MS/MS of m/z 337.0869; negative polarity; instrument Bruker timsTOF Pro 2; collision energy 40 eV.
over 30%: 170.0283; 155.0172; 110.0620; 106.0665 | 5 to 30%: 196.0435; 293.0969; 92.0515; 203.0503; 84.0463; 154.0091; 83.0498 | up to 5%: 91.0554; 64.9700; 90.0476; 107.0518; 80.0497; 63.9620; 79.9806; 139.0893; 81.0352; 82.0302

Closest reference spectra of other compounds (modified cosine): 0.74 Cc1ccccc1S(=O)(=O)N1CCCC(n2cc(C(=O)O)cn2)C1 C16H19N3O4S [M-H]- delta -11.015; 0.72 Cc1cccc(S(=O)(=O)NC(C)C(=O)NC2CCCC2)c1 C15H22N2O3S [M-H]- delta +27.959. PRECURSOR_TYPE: [M-H]-. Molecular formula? C15H18N2O5S. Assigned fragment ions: 196.0435 C9H10NO2S-; 170.0283 C7H8NO2S-; 155.0172 C7H7O2S-; 110.0620 C6H8NO-; 106.0665 C7H8N-. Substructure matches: carboxylic acid, lactam, sulfonamide, benzene ring. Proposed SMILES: Cc1cc(S(=O)(=O)N2CC(N3CCCC3=O)C2)ccc1C(=O)O.
